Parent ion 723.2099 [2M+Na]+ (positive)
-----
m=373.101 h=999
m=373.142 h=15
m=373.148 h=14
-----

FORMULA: C17H19FN2O3S
PRECURSOR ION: C34H38F2N4NaO6S2+
INSTRUMENT: Bruker timsTOF Pro 2
COLLISION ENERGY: 60 eV
CCS: 254.2
